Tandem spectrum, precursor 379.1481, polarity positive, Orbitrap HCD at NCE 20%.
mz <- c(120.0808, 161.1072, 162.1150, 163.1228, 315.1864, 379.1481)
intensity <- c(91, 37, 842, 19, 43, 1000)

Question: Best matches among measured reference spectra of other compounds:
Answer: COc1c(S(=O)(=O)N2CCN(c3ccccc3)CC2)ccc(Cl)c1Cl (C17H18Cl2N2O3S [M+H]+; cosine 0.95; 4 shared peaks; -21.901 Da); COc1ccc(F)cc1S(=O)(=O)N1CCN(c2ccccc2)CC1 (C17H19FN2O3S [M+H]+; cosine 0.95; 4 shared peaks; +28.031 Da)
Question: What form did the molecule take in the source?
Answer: [M+H]+
Question: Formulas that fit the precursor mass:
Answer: C19H23FN2O3S (-1.4 ppm), C22H22N2O2S (+1.7 ppm), C14H23F5N2O2S (+2.1 ppm), C21H24ClFO3 (+2.7 ppm), C21H27ClO2S (-3.2 ppm); 59 CHNOPSFCl formulas within 5 ppm
Question: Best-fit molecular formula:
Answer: C19H23FN2O3S
Question: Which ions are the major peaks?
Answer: 162.1150 C10H14N2+, 161.1072 C10H13N2+, 120.0808 C8H10N+
Question: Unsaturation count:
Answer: 9
Question: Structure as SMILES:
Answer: O=S(=O)(CCCOc1ccc(F)cc1)N1CCN(c2ccccc2)CC1
